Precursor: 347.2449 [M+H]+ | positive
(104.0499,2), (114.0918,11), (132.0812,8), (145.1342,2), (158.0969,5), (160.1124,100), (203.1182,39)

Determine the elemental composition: C19H30N4O2. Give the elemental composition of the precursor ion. C19H31N4O2+. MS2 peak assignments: 203.1182 C12H15N2O+, 160.1124 C11H14N+, 114.0918 C6H12NO+. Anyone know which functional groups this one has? tertiary amine; aniline nitrogen; urea; benzene ring; piperidine; morpholine. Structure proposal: CN(CCN1CCOCC1)C(=O)NC1CCCN(c2ccccc2)C1. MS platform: Bruker timsTOF Pro 2. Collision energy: 40 eV. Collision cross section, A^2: 187.3.
